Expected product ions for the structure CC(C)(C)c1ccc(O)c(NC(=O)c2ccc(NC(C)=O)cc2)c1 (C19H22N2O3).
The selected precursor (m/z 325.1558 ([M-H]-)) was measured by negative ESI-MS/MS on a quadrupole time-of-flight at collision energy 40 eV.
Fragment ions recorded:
30-100%: 190.088; 134.061; 265.135; 307.144; 164.108 | 5-30%: 174.056; 175.063; 92.051; 249.103; 291.113; 250.111 | 0-5%: 174.092
